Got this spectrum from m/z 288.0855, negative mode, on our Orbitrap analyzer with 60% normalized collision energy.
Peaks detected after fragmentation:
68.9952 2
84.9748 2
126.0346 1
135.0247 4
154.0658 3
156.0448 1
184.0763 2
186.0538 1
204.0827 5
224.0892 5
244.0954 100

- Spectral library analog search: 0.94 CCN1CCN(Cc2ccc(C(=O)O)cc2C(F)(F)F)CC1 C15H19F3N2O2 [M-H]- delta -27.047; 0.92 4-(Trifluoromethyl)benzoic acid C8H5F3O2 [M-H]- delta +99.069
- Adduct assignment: [M-H]-
- So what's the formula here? C13H14F3NO3
- Which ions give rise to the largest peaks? 244.0954 C12H13F3NO-, 224.0892 C12H12F2NO-, 204.0827 C12H11FNO-, 154.0658 C11H8N-
- List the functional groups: carboxylic acid; tertiary amine; benzene ring; morpholine; trifluoromethyl
- 2D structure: O=C(O)c1ccc(CN2CCOCC2)c(C(F)(F)F)c1
